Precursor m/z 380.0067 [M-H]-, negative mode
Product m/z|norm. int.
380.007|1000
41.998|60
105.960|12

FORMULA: C16H12FNO5S2
FRAGMENTS: 41.998 CNO-
SMILES: CS(=O)(=O)c1ccc(C2=C(c3ccc(F)cc3)C(=O)NS2(=O)=O)cc1
INSTRUMENT: Orbitrap ID-X
COLLISION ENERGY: 20% (normalized)
